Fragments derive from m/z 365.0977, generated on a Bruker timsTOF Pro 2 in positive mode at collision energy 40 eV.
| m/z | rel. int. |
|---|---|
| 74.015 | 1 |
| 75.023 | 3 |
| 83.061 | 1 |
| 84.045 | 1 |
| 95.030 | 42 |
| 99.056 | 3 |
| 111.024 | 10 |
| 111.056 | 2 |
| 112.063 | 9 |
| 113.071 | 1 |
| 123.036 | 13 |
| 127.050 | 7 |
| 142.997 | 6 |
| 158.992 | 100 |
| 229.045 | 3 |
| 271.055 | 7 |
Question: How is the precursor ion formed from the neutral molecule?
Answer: [M+H]+
Question: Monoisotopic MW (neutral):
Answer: 364.0893
Question: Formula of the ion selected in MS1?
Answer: C17H18FN2O4S+
Question: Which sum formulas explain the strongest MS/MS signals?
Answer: 158.992 C6H4FO2S+; 112.063 C5H8N2O+; 95.030 C6H4F+
Question: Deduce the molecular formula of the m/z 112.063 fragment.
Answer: C5H8N2O+
Question: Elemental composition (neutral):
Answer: C17H17FN2O4S
Question: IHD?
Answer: 10
Question: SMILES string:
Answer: c1cccc(F)c1S(=O)(=O)N1CCN(C(=O)Oc2ccccc2)CC1
